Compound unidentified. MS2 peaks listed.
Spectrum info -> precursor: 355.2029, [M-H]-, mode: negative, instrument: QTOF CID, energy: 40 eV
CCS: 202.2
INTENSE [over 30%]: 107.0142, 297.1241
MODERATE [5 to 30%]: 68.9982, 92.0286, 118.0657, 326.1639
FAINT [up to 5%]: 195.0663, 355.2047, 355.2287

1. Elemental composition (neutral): C21H28N2O3
2. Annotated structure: c1cc(CN(C)C)cc(NC(=O)c2ccc(OCC)c(OCC)c2)c1C
